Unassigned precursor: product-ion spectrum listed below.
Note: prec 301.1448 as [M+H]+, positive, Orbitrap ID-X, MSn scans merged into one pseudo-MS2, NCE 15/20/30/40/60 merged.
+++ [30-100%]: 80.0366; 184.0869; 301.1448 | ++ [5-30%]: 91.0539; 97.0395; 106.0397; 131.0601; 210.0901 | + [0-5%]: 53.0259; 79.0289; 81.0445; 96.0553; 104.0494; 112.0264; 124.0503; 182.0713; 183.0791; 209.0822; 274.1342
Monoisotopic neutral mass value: 300.1375. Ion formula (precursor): C19H17N4+. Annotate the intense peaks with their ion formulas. 210.0901 C12H10N4+; 209.0822 C12H9N4+; 91.0539 C7H7+. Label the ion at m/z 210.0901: C12H10N4+. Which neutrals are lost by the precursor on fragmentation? C7H8 (toluene) to 209.0822. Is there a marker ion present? 91.0539 = benzyl/tropylium. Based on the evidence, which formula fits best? C19H16N4. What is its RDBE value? 14. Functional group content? benzene ring; imidazole; pyrimidine. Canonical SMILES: c1ccc(CNc2c(-c3ccccc3)nc3ncccn23)cc1.
